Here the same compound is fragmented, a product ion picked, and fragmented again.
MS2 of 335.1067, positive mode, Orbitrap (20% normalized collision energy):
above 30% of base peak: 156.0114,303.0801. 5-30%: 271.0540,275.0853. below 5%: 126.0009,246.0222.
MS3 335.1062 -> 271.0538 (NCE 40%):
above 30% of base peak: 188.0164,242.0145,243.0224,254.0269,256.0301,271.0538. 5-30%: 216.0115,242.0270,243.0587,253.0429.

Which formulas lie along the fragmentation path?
C16H19N2O4S+ -(C2H8O2)-> C14H11N2O2S+
Precursor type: [M+H]+. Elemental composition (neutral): C16H18N2O4S. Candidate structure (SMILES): COCc1ncsc1C(=O)N1CC(C)Oc2ccc(OC)cc21. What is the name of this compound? 6-methoxy-4-[4-(methoxymethyl)-1,3-thiazole-5-carbonyl]-2-methyl-3,4-dihydro-2H-1,4-benzoxazine.
